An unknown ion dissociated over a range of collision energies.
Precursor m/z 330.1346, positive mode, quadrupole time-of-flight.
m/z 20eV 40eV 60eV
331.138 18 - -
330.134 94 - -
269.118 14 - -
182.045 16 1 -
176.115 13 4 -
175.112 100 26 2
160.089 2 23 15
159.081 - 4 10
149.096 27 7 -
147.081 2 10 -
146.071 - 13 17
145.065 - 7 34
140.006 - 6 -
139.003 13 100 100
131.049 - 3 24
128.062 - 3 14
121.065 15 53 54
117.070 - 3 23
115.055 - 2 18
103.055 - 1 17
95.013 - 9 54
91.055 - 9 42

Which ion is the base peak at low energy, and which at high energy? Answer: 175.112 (C12H15O+) and 139.003 (C6H3O4+), respectively.
{"adduct": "[M+H]+", "formula": "C18H19NO5", "smiles": "COc1ccc2c(c1)CC(C)N(C(=O)c1ccc(C(=O)O)o1)C2C"}
